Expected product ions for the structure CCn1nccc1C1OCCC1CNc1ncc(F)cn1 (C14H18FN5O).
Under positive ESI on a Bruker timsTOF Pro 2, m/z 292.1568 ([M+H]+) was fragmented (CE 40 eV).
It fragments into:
mz = [81.0446,94.0649,97.0199,99.0353,109.0761,110.0400,121.0764,126.0466,136.0998,137.1077,138.0354,149.1079,167.1185,180.0458]
intensity = [0.04,0.08,0.04,0.08,0.04,0.03,0.23,1.00,0.06,0.17,0.02,0.10,0.59,0.07]
ann = ["C4H5N2+","C6H8N+","C4H2FN2+","C4H4FN2+","C6H9N2+","","C7H9N2+","C5H5FN3+","","C8H13N2+","","","C9H15N2O+",""]
